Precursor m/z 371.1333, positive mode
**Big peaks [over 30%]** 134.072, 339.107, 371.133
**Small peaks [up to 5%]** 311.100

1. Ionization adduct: [M+H]+
2. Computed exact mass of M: 370.1253
3. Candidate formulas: C16H17F3N4O3 (+2.0 ppm), C12H23ClF4N2O4 (-6.0 ppm), C21H17F3N2O (-8.8 ppm); 113 CHNOPSFCl formulas within 10 ppm
4. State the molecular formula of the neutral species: C16H17F3N4O3
5. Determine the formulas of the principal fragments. 339.107 C15H14F3N4O2+, 134.072 C7H8N3+
6. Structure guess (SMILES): COCc1nc2n(n1)CC(NC(=O)c1cc(OC(F)F)ccc1F)CC2
7. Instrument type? Bruker timsTOF Pro 2
8. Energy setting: 20 eV
9. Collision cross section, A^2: 184.9
